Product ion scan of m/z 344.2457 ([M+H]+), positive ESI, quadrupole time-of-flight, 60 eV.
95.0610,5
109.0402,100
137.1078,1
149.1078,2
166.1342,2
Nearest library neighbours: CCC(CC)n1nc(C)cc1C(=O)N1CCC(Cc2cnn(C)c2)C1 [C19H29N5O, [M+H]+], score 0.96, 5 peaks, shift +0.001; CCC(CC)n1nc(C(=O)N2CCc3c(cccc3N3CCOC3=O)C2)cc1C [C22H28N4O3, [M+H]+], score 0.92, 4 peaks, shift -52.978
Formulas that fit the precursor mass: C13H31F2N5O3 (-3.1 ppm), C19H29N5O (+3.5 ppm), C18H33NO5 (+7.4 ppm); 10 CHNOPSFCl formulas within 10 ppm
Based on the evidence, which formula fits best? C19H29N5O
Peak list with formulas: 109.0402 C5H5N2O+; 95.0610 C5H7N2+
Structure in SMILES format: CCC(CC)n1nc(C(=O)N2CCC(Cc3cnn(C)c3)C2)cc1C
